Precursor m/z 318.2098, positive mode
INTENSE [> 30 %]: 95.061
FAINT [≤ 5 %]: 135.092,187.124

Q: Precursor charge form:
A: [M+H]+
Q: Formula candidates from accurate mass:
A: C16H31NO3S (+0.2 ppm), C14H25F2N5O (-0.6 ppm), C16H29ClFN3 (-2.8 ppm), C17H24FN5 (+3.0 ppm), C14H28FN5S (-7.6 ppm); 8 CHNOPSFCl formulas within 10 ppm
Q: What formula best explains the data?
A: C17H24FN5
Q: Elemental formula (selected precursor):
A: C17H25FN5+
Q: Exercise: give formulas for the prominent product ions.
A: 187.124 C12H15N2+, 95.061 C5H7N2+
Q: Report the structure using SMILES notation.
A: Cc1ccnc(N(C)CC2CC(F)CN2Cc2cnn(C)c2)c1
Q: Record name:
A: N-{[(2S,4S)-4-fluoro-1-[(1-methyl-1H-pyrazol-4-yl)methyl]pyrrolidin-2-yl]methyl}-N,4-dimethylpyridin-2-amine
Q: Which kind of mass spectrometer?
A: Bruker timsTOF Pro 2
Q: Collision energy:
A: 40 eV
Q: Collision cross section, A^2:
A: 172.2
